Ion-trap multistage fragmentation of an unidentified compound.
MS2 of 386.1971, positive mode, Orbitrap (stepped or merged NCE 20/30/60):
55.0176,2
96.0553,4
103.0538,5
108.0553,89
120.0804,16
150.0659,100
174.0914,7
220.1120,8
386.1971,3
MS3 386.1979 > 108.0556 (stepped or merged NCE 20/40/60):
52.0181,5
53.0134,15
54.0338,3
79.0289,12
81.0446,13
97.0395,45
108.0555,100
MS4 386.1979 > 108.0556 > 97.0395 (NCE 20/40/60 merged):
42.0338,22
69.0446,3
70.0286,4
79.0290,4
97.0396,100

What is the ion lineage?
C23H24N5O+ -(C18H18N2O)-> C5H6N3+
Which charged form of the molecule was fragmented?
[M+H]+
Formula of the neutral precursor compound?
C23H23N5O
What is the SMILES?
O=C(CCNc1ncccn1)NCC(c1ccccc1)c1c[nH]c2ccccc12
